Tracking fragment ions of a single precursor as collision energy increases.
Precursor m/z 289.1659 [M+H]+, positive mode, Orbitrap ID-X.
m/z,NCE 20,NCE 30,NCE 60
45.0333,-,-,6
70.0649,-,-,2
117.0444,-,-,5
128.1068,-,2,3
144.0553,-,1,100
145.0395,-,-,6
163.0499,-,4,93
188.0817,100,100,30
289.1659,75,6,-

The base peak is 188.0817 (C10H10N3O+) when the collision energy is low and 144.0553 (C8H6N3+) when it is high.
Assign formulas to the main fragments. 188.0817 C10H10N3O+, 144.0553 C8H6N3+. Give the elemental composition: C15H20N4O2. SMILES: CC1COCCN1CCNC(=O)c1cn2ccccc2n1.
